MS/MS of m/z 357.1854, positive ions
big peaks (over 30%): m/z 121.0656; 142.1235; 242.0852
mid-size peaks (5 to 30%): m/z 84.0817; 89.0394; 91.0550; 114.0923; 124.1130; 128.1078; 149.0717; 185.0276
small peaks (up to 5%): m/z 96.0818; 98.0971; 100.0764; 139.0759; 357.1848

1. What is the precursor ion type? [M+H]+
2. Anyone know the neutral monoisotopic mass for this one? 356.1770
3. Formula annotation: C17H28N2O4S
4. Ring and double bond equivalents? 5
5. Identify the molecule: N-{2-[(2R,6S)-2,6-dimethylmorpholin-4-yl]ethyl}-3-(methoxymethyl)-N-methylbenzene-1-sulfonamide
6. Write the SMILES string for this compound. COCc1cccc(S(=O)(=O)N(C)CCN2CC(C)OC(C)C2)c1
7. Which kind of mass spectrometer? Bruker timsTOF Pro 2
8. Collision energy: 40 eV
9. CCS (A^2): 184.7
